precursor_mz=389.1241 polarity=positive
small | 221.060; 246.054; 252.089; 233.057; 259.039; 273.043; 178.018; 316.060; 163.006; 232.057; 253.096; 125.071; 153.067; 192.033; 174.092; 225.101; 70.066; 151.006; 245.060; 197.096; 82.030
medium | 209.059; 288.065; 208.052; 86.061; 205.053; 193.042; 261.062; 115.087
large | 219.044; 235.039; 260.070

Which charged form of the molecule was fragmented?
[M+H]+
Neutral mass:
388.1163
Neutral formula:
C16H17ClN8O2
Fragment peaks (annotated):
288.065 C13H11ClN5O+, 260.070 C12H11ClN5+, 246.054 C11H9ClN5+, 235.039 C10H8ClN4O+, 86.061 C4H8NO+
Structure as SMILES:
Cc1nc(-c2ccc(NC(=O)c3cn(CC(=O)N(C)C)nn3)cc2Cl)n[nH]1
Instrument:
Bruker timsTOF Pro 2
Energy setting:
40 eV
Collision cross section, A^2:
204.1
